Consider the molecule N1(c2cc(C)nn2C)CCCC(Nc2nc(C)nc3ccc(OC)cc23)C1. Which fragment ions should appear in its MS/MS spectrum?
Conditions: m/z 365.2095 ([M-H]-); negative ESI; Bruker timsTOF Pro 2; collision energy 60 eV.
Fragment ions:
> 95.049 / 6
> 110.072 / 4 C5H8N3-
> 132.033 / 11
> 143.024 / 6
> 158.037 / 10
> 172.063 / 8
> 173.059 / 34
> 173.068 / 6
> 184.052 / 12 C10H6N3O-
> 186.065 / 5 C10H8N3O-
> 197.060 / 54
> 198.068 / 100 C11H8N3O-
> 199.087 / 4 C12H11N2O-
> 200.081 / 4 C11H10N3O-
> 210.068 / 9 C12H8N3O-
> 211.075 / 16
> 212.082 / 25 C12H10N3O-
> 224.081 / 4 C13H10N3O-
> 226.099 / 8 C13H12N3O-
Collision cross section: 197.0
